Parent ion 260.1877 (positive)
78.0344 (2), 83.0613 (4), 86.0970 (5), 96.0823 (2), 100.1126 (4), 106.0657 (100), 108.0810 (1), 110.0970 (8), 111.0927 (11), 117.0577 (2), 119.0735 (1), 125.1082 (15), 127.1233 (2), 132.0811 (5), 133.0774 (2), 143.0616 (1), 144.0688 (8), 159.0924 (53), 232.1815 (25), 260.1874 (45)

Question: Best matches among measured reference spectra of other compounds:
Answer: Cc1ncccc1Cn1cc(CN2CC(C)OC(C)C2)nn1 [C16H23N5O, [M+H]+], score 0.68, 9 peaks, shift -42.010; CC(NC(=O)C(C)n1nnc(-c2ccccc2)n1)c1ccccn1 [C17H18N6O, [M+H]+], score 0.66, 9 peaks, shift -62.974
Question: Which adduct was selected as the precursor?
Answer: [M+H]+
Question: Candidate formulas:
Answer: C11H22FN5O (-1.6 ppm), C14H21N5 (+2.8 ppm), C13H26ClN3 (-4.3 ppm), C13H25NO4 (+8.0 ppm)
Question: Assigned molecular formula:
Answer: C14H21N5
Question: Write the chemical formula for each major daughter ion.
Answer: 106.0657 C7H8N+, 86.0970 C5H12N+
Question: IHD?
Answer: 7
Question: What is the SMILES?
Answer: CC(C)N(C)Cc1cn(C(C)c2ccccn2)nn1
Question: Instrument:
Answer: Bruker timsTOF Pro 2
Question: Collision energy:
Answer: 20 eV
Question: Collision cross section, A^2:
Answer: 165.9
